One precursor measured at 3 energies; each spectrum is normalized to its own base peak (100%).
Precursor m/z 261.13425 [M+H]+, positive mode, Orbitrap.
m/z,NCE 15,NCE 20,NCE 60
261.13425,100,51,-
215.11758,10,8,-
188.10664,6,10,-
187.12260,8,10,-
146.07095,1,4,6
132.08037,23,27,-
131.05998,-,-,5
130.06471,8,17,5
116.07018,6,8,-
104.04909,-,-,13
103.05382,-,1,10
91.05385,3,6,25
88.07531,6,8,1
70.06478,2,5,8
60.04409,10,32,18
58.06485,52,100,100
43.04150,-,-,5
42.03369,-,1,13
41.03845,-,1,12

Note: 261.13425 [C13H17N4O2+] is the top peak at low CE, replaced by 58.06485 [C3H8N+] once the energy is high.
Question: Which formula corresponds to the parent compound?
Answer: C13H16N4O2
Question: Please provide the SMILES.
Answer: CC(O)CNC(=O)Cn1cc(-c2ccccc2)nn1
